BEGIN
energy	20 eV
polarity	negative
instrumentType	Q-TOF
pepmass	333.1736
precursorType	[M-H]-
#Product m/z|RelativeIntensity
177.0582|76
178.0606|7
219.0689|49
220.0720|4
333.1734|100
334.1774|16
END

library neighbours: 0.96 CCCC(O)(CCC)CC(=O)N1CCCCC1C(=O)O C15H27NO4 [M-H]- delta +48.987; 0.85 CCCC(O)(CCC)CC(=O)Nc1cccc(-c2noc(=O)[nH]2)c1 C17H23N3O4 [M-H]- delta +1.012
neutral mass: 334.1805
formula: C17H23FN4O2
smiles: CCCC(O)(CCC)CC(=O)Nc1ccc(-c2nc[nH]n2)cc1F
